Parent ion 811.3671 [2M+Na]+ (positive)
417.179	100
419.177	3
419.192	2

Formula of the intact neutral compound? C23H26N2O4. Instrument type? Bruker timsTOF Pro 2. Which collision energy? 20 eV. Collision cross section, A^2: 283.9.
